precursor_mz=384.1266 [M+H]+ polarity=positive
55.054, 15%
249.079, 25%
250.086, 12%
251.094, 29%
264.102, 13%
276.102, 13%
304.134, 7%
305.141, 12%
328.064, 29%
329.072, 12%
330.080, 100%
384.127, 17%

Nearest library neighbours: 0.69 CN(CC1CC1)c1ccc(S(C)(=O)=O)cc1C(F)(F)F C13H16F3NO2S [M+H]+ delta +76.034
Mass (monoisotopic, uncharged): 383.1191
State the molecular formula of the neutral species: C21H21NO4S
Write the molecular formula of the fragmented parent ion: C21H22NO4S+
Write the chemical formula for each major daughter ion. 330.080 C17H16NO4S+; 328.064 C17H14NO4S+; 276.102 C18H14NO2+; 264.102 C17H14NO2+; 251.094 C16H13NO2+; 250.086 C16H12NO2+; 249.079 C16H11NO2+; 55.054 C4H7+
Please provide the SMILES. Cn1cc(-c2cc(S(C)(=O)=O)ccc2OCC2CC2)c2ccccc2c1=O
Common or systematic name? Trotabresib
Instrument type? Orbitrap ID-X
CE: 45% (normalized)
